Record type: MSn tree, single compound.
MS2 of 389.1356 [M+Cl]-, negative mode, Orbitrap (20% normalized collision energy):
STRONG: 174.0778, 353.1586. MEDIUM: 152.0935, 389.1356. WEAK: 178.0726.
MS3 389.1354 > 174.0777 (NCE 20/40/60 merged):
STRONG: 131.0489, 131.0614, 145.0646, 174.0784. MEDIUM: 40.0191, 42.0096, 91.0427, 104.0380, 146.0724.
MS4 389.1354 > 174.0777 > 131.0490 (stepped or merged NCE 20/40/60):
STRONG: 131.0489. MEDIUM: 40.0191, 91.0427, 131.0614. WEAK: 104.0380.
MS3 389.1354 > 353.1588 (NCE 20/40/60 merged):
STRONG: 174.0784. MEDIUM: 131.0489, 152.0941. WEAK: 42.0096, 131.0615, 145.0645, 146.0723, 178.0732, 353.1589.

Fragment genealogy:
C15H18ClN10O- -(C7H10ClN5O)-> C8H8N5- -(CH3N2)-> C7H5N3-
C15H18ClN10O- -(ClH)-> C15H17N10O-
{"formula": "C15H18N10O", "smiles": "Cc1nnnn1-c1cccc(NC(=O)NC2CCc3nnnn3CC2)c1"}
